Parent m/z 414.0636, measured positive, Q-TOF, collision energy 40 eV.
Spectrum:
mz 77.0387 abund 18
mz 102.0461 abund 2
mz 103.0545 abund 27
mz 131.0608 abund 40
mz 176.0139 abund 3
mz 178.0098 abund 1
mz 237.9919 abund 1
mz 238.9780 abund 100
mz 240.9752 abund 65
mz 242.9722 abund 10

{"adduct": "[M+H]+", "formula": "C18H13Cl2N7O", "smiles": "O=C(NC(c1ccccc1)c1nn[nH]n1)c1ccn(-c2ccc(Cl)cc2Cl)n1"}
